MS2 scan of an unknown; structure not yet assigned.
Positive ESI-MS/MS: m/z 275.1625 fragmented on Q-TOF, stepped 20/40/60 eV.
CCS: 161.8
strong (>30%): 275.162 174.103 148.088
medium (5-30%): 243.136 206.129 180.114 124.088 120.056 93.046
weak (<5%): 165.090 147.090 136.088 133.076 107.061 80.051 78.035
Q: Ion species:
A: [M+H]+
Q: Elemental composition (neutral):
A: C13H18N6O
Q: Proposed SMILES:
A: COC1CC(c2ncn[nH]2)N(c2ncc(C)c(C)n2)C1
